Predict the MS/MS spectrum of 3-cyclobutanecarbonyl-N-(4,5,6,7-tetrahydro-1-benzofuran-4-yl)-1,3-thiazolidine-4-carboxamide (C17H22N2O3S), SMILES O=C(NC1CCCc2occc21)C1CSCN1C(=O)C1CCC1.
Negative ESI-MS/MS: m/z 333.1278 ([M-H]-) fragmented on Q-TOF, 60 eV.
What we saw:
+++ above 30% of base peak: 124.0780, 98.0609, 96.0468 | ++ 5-30%: 224.0828, 222.0593, 142.0320, 119.0485, 81.0338
Ion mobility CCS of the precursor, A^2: 178.0
